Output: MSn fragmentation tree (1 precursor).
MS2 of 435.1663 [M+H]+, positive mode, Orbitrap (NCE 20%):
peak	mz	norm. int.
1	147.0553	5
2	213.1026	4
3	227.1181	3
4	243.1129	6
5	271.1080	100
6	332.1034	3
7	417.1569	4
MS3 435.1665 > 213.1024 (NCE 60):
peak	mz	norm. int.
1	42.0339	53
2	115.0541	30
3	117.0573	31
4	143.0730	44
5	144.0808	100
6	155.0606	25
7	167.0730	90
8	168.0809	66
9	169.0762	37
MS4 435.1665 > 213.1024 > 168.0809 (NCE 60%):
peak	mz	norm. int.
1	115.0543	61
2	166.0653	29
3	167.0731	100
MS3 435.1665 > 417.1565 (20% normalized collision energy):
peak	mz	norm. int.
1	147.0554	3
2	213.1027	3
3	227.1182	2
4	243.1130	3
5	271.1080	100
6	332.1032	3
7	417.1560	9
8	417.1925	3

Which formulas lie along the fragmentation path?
C23H23N4O5+ -(C10H10N2O4)-> C13H13N2O+ -(CH3NO)-> C12H10N+
C23H23N4O5+ -(H2O)-> C23H21N4O4+
1. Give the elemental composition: C23H22N4O5
2. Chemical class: Diazanaphthalenes / Benzodiazines
3. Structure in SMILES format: C1(C)(C)NC2N(C1=O)c1ccccc1C2(O)CC(C(=O)O)n1cnc2ccccc2c1=O
4. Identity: Tryptoquivaline Q
